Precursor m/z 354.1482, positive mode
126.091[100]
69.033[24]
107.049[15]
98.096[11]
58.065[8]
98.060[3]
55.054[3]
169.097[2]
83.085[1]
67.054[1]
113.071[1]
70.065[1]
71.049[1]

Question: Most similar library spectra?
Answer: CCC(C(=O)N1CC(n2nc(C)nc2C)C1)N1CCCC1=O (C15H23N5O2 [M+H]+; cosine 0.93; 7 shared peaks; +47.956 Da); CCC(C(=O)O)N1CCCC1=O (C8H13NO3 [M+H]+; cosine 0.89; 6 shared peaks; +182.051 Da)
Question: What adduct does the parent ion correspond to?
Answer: [M+H]+
Question: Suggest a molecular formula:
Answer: C16H23N3O4S
Question: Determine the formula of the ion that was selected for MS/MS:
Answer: C16H24N3O4S+
Question: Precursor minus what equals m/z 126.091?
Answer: C9H12N2O3S
Question: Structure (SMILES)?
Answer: CC(CN1CCCC1=O)NC(=O)NCc1ccc(S(C)(=O)=O)cc1
Question: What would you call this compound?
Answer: 1-[(4-methanesulfonylphenyl)methyl]-3-[1-(2-oxopyrrolidin-1-yl)propan-2-yl]urea
Question: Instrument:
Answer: Orbitrap ID-X
Question: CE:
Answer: NCE 60%
